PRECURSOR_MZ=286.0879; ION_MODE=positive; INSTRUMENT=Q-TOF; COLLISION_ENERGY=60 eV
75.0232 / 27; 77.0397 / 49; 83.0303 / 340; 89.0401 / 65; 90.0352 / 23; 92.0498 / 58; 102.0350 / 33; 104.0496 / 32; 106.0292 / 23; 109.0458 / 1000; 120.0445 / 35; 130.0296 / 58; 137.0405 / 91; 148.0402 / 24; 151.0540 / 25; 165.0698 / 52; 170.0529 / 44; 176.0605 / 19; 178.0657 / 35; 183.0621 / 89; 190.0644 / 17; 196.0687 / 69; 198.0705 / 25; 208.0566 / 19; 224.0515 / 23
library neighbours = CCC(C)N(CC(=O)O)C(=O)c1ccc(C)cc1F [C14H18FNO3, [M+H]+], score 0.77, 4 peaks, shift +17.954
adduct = [M+H-CH3OH]+
formula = C17H16FNO4
fragments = 137.0405 C8H6FO+, 120.0445 C7H6NO+, 109.0458 C7H6F+, 104.0496 C7H6N+, 92.0498 C6H6N+
rdbe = 10
name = 3-(5-fluoro-2-methylbenzamido)-5-(methoxymethyl)benzoic acid
smiles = COCc1cc(NC(=O)c2cc(F)ccc2C)cc(C(=O)O)c1
